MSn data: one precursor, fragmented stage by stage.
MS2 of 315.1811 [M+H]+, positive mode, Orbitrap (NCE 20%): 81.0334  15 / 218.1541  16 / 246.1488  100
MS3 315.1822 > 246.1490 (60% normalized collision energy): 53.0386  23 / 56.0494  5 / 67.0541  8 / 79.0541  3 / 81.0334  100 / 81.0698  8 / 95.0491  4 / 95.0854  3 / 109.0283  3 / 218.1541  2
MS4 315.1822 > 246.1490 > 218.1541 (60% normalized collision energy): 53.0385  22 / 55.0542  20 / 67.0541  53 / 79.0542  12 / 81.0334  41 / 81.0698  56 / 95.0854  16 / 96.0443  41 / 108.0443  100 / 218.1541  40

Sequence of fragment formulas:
C17H23N4O2+ -(C2H3N3)-> C15H20NO2+ -(CO)-> C14H20NO+
Formula: C17H22N4O2
Smiles: O=C(c1ccc(Cn2ccnn2)o1)N1CCC2(CCCC2)CC1
